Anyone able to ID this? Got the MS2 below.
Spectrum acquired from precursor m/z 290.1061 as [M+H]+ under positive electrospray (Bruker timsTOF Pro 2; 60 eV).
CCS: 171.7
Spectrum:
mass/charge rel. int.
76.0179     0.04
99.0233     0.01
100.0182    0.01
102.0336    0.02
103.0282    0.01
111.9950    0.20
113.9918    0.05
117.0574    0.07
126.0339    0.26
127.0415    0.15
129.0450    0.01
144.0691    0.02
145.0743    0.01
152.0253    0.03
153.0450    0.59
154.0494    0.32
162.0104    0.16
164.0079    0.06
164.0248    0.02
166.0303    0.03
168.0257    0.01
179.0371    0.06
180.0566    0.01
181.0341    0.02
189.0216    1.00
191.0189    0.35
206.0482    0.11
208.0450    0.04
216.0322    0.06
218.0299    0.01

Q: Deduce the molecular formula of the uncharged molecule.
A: C15H16ClN3O
Q: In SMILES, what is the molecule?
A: CC(C)(C)C(=O)Nc1ccc(-c2ccc(Cl)cn2)cn1
